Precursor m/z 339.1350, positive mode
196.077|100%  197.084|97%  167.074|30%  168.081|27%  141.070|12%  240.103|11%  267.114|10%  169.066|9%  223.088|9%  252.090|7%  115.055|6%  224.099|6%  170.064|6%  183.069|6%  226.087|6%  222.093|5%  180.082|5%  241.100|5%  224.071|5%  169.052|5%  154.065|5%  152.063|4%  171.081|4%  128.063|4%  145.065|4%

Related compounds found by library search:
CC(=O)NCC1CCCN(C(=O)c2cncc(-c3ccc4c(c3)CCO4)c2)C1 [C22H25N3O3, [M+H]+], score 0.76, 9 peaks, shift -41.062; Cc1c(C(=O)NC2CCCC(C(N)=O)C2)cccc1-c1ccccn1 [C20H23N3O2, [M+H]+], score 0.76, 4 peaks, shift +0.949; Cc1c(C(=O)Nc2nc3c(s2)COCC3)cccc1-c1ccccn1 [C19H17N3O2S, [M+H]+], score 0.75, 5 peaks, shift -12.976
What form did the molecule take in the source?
[M+H]+
Molecular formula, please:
C19H18N2O4
Assign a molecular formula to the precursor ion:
C19H19N2O4+
Give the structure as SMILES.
O=C(NC1CC(C(=O)O)C1)c1cncc(-c2ccc3c(c2)CCO3)c1
Instrument:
Bruker timsTOF Pro 2
Energy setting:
60 eV
Collision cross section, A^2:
188.1
